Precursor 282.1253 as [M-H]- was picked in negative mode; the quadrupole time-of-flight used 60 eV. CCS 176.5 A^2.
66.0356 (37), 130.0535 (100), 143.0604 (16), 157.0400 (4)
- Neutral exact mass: 283.1321
- Which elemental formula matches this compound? C16H17N3O2
- Write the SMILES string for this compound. COCCn1ccc2cc(NC(=O)c3ccc[nH]3)ccc21
